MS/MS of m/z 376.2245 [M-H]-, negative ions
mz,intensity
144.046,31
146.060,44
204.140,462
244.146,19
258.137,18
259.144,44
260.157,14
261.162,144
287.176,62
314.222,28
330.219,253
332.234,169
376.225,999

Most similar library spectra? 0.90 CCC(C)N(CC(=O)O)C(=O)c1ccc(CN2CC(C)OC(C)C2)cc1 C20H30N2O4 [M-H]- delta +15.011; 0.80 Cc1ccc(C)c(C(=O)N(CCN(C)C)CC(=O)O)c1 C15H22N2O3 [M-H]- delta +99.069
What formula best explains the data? C20H31N3O4
Structure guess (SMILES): CC1CN(Cc2ccc(C(=O)N(CCN(C)C)CC(=O)O)cc2)CC(C)O1
Which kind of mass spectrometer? Bruker timsTOF Pro 2
CE: stepped 20/40/60 eV
Collision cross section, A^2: 207.7
